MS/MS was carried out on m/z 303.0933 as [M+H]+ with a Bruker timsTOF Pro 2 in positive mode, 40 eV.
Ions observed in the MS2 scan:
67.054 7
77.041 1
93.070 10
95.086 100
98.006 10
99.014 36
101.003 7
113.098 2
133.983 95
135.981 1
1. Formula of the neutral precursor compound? C13H19ClN2O2S
2. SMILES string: C1CC(CO)CCC1N(C)C(=O)Nc1ccsc1Cl
